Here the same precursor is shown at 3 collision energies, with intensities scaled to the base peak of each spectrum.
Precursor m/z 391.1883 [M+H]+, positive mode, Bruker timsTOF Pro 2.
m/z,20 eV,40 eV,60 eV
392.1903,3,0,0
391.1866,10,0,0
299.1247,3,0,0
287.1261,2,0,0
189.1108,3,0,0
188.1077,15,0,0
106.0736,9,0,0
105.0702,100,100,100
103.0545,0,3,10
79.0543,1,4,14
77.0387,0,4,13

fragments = 188.1077 C12H14NO+, 105.0702 C8H9+, 79.0543 C6H7+, 77.0387 C6H5+
formula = C21H22N6O2
smiles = Cc1ccc(CN2C(=O)CCC2C(=O)NCc2nnnn2-c2ccccc2)cc1
